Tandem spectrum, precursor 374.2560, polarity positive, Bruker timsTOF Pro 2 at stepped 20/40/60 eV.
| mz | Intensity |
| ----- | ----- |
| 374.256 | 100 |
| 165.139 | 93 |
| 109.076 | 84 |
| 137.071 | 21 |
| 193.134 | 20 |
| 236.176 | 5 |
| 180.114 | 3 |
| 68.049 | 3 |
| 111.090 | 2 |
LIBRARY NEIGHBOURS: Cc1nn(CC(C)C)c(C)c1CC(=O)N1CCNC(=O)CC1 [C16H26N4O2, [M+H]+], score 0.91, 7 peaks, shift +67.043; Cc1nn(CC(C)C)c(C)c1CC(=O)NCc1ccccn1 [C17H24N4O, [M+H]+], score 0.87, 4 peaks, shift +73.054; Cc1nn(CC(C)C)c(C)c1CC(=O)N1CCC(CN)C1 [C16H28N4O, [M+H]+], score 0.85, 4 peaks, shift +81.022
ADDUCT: [M+H]+
NEUTRAL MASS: 373.2478
CANDIDATE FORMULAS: C19H36ClN3O2 (-2.4 ppm), C20H31N5O2 (+2.5 ppm), C15H31F4N5O (+6.0 ppm), C17H32F5N3 (-7.8 ppm), C25H31N3 (-8.2 ppm); 19 CHNOPSFCl formulas within 10 ppm
FORMULA: C20H31N5O2
FRAGMENTS: 236.176 C13H22N3O+, 193.134 C11H17N2O+, 165.139 C10H17N2+, 137.071 C7H9N2O+, 109.076 C6H9N2+
NAME: N-[1-(3-cyclopentyl-1,2,4-oxadiazol-5-yl)ethyl]-2-[3,5-dimethyl-1-(2-methylpropyl)-1H-pyrazol-4-yl]acetamide
SMILES: Cc1nn(CC(C)C)c(C)c1CC(=O)NC(C)c1nc(C2CCCC2)no1
